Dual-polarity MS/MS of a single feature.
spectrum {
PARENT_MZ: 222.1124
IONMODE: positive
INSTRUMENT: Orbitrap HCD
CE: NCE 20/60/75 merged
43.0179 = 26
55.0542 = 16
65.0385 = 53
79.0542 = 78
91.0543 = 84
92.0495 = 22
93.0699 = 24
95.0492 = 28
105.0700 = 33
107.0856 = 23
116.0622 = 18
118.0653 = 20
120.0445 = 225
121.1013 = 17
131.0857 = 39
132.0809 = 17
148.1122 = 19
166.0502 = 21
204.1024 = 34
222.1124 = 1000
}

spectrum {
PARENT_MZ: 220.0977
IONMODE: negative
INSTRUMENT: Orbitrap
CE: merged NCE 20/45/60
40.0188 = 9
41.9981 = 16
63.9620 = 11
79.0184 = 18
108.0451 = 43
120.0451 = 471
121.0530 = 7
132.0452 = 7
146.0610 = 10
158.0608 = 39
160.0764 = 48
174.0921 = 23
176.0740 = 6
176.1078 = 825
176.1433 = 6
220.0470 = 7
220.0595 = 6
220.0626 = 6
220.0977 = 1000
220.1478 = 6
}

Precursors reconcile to 221.1051 from 222.1124 as [M+H]+, 221.1050 from 220.0977 as [M-H]-.
{"formula": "C12H15NO3", "fragments": "from the [M+H]+ precursor, 204.1024 C12H14NO2+; 120.0445 C7H6NO+", "smiles": "CC1(C)CCc2[nH]c(=O)c(C(=O)O)cc2C1"}
